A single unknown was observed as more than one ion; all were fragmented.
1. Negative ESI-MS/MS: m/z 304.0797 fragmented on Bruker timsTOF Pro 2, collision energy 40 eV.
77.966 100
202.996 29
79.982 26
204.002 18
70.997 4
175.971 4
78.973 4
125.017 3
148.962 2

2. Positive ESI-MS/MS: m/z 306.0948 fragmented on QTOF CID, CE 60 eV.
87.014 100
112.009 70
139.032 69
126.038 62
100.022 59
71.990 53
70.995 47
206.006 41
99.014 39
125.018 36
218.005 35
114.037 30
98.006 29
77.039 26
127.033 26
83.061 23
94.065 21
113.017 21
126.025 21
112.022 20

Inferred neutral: 305.0870 from 304.0797 as [M-H]-; 305.0875 from 306.0948 as [M+H]+
{"formula": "C11H19N3O3S2", "fragments": "from the [M-H]- precursor, 204.002 C6H8N2O2S2-; 202.996 C6H7N2O2S2-; 175.971 C4H4N2O2S2-; 79.982 H2NO2S-; 77.966 NO2S-", "smiles": "Cc1nc(N(CCCCO)C2CC2)sc1S(N)(=O)=O"}
